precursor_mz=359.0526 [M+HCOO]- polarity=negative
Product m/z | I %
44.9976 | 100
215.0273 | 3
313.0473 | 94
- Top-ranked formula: C16H14N2OS2
- Proposed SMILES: Cc1ccc(C(=O)NCc2cncc(-c3cccs3)c2)s1
- Instrument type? Orbitrap ID-X
- CE: NCE 15
